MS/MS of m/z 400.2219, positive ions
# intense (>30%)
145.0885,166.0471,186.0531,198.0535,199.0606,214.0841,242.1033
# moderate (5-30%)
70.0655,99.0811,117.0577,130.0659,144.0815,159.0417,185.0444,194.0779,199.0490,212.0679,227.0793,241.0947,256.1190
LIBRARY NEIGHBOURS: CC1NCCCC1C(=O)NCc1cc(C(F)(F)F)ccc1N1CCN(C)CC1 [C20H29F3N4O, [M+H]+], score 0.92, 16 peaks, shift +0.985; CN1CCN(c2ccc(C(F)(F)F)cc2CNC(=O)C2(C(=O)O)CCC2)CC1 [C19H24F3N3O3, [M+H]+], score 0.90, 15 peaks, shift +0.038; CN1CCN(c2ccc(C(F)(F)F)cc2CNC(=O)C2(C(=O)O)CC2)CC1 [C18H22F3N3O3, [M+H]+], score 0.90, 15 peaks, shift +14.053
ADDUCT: [M+H]+
NEUTRAL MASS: 399.2134
CANDIDATE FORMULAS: C20H28F3N3O2 (+3.2 ppm), C14H31ClFN7O3 (-3.7 ppm), C22H35ClFNS (-4.1 ppm), C15H29ClF3N7 (+5.3 ppm); 67 CHNOPSFCl formulas within 10 ppm
FORMULA: C20H28F3N3O2
PRECURSOR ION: C20H29F3N3O2+
FRAGMENTS: 242.1033 C12H13F3N2+; 214.0841 C11H11F3N+; 199.0606 C10H8F3N+; 198.0535 C10H7F3N+; 186.0531 C9H7F3N+
SMILES: COCC1(C(=O)NCc2cc(C(F)(F)F)ccc2N2CCN(C)CC2)CCC1
INSTRUMENT: Bruker timsTOF Pro 2
COLLISION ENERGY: 60 eV
CCS: 189.4
